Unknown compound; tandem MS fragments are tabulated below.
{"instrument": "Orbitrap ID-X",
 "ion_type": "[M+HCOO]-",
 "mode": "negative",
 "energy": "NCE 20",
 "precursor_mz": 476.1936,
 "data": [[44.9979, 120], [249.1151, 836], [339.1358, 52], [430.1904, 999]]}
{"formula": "C24H25N5O3", "smiles": "COCCNC(=O)Cc1c(C)n(Cc2ccccc2)c2nc(-c3ccccc3)nn2c1=O", "name": "2-{4-BENZYL-5-METHYL-7-OXO-2-PHENYL-4H,7H-[1,2,4]TRIAZOLO[1,5-A]PYRIMIDIN-6-YL}-N-(2-METHOXYETHYL)ACETAMIDE"}
